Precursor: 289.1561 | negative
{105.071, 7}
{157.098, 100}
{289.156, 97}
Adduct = [M-H]-
Neutral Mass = 290.1630
Formula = C16H22N2O3
Precursor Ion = C16H21N2O3-
Smiles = CC(C(=O)N1CCCN(CC(=O)O)CC1)c1ccccc1
Instrument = Bruker timsTOF Pro 2
Collision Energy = stepped 20/40/60 eV
Ccs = 185.0
